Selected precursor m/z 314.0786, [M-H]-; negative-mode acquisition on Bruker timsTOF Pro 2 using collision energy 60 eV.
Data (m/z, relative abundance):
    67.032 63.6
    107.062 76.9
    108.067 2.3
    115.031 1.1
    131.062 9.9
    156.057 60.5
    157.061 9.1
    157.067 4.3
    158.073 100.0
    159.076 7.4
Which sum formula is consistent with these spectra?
C13H15F2N3O2S
Annotated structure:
CC(F)(F)CCS(=O)(=O)Nc1cccc(-n2ccnc2)c1
